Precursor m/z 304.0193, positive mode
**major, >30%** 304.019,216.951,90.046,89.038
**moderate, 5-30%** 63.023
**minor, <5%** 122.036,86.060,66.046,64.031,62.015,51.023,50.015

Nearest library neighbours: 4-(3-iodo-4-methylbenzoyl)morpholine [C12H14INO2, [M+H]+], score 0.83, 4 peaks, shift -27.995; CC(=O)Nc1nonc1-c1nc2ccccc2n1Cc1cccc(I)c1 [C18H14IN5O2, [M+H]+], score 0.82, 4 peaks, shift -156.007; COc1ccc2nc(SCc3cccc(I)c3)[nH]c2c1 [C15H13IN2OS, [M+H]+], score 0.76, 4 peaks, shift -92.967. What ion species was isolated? [M+H]+. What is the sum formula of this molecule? C11H14INO. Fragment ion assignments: 216.951 C7H6I+, 90.046 C7H6+, 89.038 C7H5+, 66.046 C5H6+, 64.031 C5H4+. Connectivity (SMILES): c1cc(I)ccc1CN1CCOCC1. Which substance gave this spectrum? 4-(4-Iodobenzyl)morpholine. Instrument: Orbitrap ID-X, MSn scans merged into one pseudo-MS2. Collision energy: stepped or merged NCE 20/30/40/60.
